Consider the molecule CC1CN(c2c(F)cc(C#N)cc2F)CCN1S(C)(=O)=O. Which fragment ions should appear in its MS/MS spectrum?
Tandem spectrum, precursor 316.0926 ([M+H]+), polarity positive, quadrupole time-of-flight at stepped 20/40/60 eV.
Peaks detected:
M/Z	intensity	ion
181.058	100	C9H7F2N2+
316.093	25	C13H16F2N3O2S+
237.108	20	C12H13F2N3+
194.066	12
122.027	8	C3H8NO2S+
165.026	6	C8H3F2N2+
134.040	5	C8H5FN+
152.031	5	C8H4F2N+
